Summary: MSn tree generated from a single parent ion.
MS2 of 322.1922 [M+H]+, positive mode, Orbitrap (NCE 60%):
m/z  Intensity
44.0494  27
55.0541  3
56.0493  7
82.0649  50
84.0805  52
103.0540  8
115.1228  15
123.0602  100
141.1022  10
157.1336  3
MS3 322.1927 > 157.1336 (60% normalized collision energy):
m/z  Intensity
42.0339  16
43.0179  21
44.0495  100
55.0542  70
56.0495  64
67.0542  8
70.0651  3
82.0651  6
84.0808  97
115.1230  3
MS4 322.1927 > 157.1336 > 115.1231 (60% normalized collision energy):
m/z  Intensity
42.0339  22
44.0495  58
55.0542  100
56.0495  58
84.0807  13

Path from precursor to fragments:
C17H25FN3O2+ -(C9H8FNO)-> C8H17N2O+ -(C2H2O)-> C6H15N2+
What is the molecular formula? C17H24FN3O2. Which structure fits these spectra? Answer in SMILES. O=C(NCc1ccc(F)c(C)c1)N(C)CC1CCN(C(C)=O)C1.
